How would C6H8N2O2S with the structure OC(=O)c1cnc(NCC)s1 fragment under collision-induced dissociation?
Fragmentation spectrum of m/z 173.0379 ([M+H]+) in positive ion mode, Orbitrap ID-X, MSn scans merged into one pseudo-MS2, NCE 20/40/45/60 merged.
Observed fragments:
42.0338	2	C2H4N+
56.9793	3
57.9871	4
58.9949	26
59.9901	4
68.0128	6
70.9823	3
74.0057	11
97.0073	2
97.9931	3	C3H2N2S+
99.0012	2	C3H3N2S+
101.0166	57	C3H5N2S+
126.9959	2	C4H3N2OS+
145.0065	45	C4H5N2O2S+
173.0379	100	C6H9N2O2S+
